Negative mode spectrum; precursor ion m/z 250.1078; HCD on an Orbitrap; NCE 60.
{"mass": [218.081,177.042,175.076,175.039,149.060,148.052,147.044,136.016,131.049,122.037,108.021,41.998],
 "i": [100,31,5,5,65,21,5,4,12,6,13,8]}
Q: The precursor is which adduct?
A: [M-H]-
Q: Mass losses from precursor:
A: CH4O (methanol) to 218.081
Q: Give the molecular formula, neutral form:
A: C13H17NO4
Q: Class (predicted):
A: Benzoic acids and derivatives
Q: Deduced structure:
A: C=CCc1cc(OC)c(O)c(C(=O)NCCO)c1
Q: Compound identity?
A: Alibendol
